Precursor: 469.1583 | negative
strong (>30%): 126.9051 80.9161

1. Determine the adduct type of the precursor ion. [M+Cl]-
2. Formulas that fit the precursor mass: C23H26N6OS (0.0 ppm), C23H32ClN2O2P (-0.2 ppm), C16H32F2N2O7S (-2.1 ppm), C12H28F2N8O5S (+4.0 ppm), C16H28F5N4O2P (+4.4 ppm); 89 CHNOPSFCl formulas within 5 ppm
3. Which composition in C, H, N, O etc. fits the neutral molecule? C23H26N6OS
4. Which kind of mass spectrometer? Orbitrap ID-X
5. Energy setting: merged NCE 15/20/60
